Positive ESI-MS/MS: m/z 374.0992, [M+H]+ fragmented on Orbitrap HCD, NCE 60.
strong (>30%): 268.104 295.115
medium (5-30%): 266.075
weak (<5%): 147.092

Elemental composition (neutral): C18H19N3O2S2
Which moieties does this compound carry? aniline nitrogen, sulfonamide, benzene ring, pyridine, thiazole
Give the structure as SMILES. CCCc1cc(-c2nc(-c3ccc(NS(C)(=O)=O)cc3)cs2)ccn1
